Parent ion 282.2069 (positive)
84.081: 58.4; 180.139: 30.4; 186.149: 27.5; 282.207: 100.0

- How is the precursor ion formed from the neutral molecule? [M+H]+
- Identify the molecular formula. C16H27NO3
- Key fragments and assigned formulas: 186.149 C10H20NO2+, 180.139 C11H18NO+, 84.081 C5H10N+
- What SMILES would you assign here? O=C(CC1CCC1)N1CCC(OCC2CCOC2)CC1
- MS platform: Bruker timsTOF Pro 2
- Which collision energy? 20 eV
- Collision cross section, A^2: 164.6
